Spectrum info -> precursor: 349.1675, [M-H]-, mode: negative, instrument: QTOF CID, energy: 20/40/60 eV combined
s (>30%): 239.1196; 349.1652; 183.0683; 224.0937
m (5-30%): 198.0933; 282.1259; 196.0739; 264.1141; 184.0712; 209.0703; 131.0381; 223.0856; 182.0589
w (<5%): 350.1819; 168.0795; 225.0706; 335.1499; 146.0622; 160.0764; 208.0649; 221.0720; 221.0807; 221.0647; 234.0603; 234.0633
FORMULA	C20H22N4O2
FRAGMENTS	335.1499 C19H19N4O2-, 264.1141 C16H14N3O-, 239.1196 C15H15N2O-, 224.0937 C14H12N2O-, 223.0856 C14H11N2O-, 209.0703 C13H9N2O-, 198.0933 C13H12NO-, 146.0622 C9H8NO-
RDBE	12
GROUPS	methoxy, tertiary amine, benzene ring, indole
SMILES	COc1ccc2[nH]cc(C3=CCN(Cc4nc(C5CC5)no4)CC3)c2c1
